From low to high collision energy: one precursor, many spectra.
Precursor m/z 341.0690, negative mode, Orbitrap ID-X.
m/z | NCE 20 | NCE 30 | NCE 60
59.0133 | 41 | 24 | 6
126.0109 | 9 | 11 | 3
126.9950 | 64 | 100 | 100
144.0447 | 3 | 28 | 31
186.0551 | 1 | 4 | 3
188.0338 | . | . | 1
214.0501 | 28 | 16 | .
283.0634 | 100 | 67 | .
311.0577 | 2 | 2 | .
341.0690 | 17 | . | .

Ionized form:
[M-H]-
Write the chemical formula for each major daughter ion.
214.0501 C12H8NO3-, 126.9950 C6H4ClO-, 59.0133 C2H3O2-
Which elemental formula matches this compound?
C18H15ClN2O3
Structure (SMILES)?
c1ncc(CNC(=O)COc2ccc(Cl)cc2)cc1-c1ccco1
